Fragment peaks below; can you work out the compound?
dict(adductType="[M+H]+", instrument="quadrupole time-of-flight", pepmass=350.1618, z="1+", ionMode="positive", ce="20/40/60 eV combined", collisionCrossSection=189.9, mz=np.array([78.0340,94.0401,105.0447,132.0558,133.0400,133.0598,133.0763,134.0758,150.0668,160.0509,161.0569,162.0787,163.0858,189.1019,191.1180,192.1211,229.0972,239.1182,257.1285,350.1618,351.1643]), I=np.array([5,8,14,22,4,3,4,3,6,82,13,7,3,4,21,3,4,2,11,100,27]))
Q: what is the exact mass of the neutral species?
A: 349.1539
Q: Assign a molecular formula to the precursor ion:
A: C19H20N5O2+
Q: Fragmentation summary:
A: 191.1180 C11H15N2O+, 189.1019 C11H13N2O+, 160.0509 C8H6N3O+, 133.0763 C8H9N2+, 132.0558 C7H6N3+, 78.0340 C5H4N+
Q: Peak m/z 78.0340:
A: C5H4N+
Q: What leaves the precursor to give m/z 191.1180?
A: C8H5N3O
Q: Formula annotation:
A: C19H19N5O2
Q: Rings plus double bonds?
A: 13
Q: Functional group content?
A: amide, lactam, benzene ring, pyrazole, pyrimidine
Q: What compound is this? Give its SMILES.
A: c1(NC(=O)c2cn3nccc3nc2C)ccc2c(c1)CCC(=O)N2CC
Q: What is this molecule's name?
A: N-(1-ethyl-2-oxo-1,2,3,4-tetrahydroquinolin-6-yl)-5-methylpyrazolo[1,5-a]pyrimidine-6-carboxamide
